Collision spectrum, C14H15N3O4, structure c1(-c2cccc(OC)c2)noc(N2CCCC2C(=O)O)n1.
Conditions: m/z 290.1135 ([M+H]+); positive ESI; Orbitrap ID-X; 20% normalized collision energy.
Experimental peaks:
mz|height|label
70.065|12|C4H8N+
114.055|100|C5H8NO2+
149.071|84|C8H9N2O+
175.050|8|C9H7N2O2+
290.114|5|C14H16N3O4+
